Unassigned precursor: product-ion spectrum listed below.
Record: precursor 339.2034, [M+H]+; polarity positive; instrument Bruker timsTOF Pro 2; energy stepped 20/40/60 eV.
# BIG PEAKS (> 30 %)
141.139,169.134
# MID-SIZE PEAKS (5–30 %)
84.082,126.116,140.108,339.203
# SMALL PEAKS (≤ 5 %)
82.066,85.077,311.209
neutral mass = 338.1954
precursor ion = C16H27N4O4+
fragments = 169.134 C9H17N2O+; 141.139 C8H17N2+; 140.108 C8H14NO+; 126.116 C7H14N2+; 84.082 C5H10N+
formula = C16H26N4O4
rdbe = 6
groups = lactam; methoxy; tertiary amine; piperazine
smiles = CCN1CCN(Cc2nnc(C3(OC)CCOC3)o2)C(C)(C)C1=O
